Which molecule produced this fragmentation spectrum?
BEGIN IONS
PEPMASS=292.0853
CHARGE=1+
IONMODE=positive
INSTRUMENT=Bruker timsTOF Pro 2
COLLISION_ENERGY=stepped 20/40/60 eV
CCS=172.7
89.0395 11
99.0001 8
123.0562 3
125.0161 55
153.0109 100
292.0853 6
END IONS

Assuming [M+H]+, subtracting the adduct gives 292.0853 - 1.0073 = 291.0780 Da for the neutral.
Mass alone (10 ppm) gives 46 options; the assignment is C14H14ClN3O2, error +2.0 ppm, RDBE 9.
Product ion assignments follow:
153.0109 C8H6ClO+, loss of C6H9N3O
125.0161 C7H6Cl+, loss of C7H9N3O2; chlorobenzyl
89.0395 C7H5+, loss of C7H10ClN3O2
Fragment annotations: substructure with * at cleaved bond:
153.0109 *C(=O)c1cc(C)cc(Cl)c1
125.0161 *c1cc(C)cc(Cl)c1
89.0395 *c1cc(*)cc(C)c1
Confirmed: C1(c2nnc(CNC(=O)c3cc(C)cc(Cl)c3)o2)CC1 (C14H14ClN3O2).
Other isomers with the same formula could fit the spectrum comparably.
